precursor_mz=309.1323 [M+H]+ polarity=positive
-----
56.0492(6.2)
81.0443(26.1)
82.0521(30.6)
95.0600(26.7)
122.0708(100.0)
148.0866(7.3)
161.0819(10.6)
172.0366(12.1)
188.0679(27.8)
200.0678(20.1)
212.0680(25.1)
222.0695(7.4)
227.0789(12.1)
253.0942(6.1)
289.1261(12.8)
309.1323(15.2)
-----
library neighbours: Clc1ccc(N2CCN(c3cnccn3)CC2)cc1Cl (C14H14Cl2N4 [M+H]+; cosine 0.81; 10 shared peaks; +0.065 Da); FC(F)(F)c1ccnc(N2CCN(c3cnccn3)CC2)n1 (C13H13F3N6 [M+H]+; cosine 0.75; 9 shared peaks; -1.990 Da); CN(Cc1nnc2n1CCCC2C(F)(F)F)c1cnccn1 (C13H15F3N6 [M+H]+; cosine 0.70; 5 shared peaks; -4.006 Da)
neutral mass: 308.1249
formula: C15H15F3N4
precursor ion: C15H16F3N4+
fragments: 289.1261 C15H15F2N4+; 212.0680 C11H9F3N+; 200.0678 C10H9F3N+; 188.0679 C9H9F3N+; 172.0366 C8H5F3N+; 122.0708 C6H8N3+; 82.0521 C4H6N2+; 81.0443 C4H5N2+
smiles: FC(F)(F)c1cccc(N2CCN(c3cnccn3)CC2)c1
instrument: Orbitrap ID-X
collision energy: 45% (normalized)
